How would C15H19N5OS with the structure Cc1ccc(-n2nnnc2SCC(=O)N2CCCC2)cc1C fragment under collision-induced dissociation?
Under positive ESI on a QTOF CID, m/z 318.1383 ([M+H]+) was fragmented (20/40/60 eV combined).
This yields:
102.0375/100%, 144.0484/86%, 98.0603/29%, 116.0532/11%, 112.0762/9%, 177.0486/7%, 247.1268/7%, 219.0596/7%
CCS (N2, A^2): 177.5
